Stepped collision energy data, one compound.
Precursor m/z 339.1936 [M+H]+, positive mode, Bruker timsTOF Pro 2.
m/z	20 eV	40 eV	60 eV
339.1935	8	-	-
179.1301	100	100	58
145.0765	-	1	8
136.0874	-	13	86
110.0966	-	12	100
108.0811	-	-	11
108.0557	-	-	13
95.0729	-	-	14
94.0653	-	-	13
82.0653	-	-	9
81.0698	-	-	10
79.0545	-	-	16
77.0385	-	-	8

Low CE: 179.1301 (C9H15N4+) most intense. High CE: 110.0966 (C7H12N+) most intense.
Annotated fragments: 179.1301 C9H15N4+, 136.0874 C7H10N3+, 110.0966 C7H12N+, 108.0811 C7H10N+, 108.0557 C5H6N3+, 95.0729 C6H9N+, 94.0653 C6H8N+, 81.0698 C6H9+. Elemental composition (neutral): C18H22N6O. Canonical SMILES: Cc1cccc(-c2noc(CN3CCCC(Cn4cncn4)C3)n2)c1.
